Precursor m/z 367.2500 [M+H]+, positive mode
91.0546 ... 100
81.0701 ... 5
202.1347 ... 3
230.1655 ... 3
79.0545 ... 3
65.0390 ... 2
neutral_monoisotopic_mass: 366.2420. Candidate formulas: C22H30N4O (+2.1 ppm), C19H36F2O2S (+6.3 ppm), C15H35N4O4P (+8.5 ppm); 27 CHNOPSFCl formulas within 10 ppm. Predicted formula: C22H30N4O. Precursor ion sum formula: C22H31N4O+. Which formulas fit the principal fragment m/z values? 202.1347 C12H16N3+; 91.0546 C7H7+; 81.0701 C6H9+. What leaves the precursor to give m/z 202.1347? C10H15NO. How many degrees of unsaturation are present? 10. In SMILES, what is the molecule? CCn1nc(C)c(NC(=O)C23CCCC2CN(Cc2ccccc2)C3)c1C. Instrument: Bruker timsTOF Pro 2. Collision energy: 60 eV. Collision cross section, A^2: 196.1.
